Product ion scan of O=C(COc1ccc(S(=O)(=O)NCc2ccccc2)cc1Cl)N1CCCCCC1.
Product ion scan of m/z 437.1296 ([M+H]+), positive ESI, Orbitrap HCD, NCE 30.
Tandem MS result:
84.0804   2
91.0538   100
98.0961   4
126.0910   10
140.1066   6
141.1145   4
358.1565   5
